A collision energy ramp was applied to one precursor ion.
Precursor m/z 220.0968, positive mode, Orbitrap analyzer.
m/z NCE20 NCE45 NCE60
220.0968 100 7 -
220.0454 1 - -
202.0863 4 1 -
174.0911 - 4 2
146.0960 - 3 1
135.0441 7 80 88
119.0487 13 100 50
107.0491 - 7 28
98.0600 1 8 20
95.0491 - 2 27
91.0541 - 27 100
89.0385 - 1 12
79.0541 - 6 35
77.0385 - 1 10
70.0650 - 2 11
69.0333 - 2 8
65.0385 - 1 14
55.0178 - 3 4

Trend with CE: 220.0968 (C12H14NO3+) dominant early, 91.0541 (C7H7+) dominant late.
What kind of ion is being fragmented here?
[M+H]+
Fragment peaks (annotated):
135.0441 C8H7O2+, 119.0487 C8H7O+, 107.0491 C7H7O+, 98.0600 C5H8NO+, 95.0491 C6H7O+, 91.0541 C7H7+, 89.0385 C7H5+, 79.0541 C6H7+
Neutral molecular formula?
C12H13NO3
Putative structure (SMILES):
O=C(O)c1cccc(CN2CCCC2=O)c1
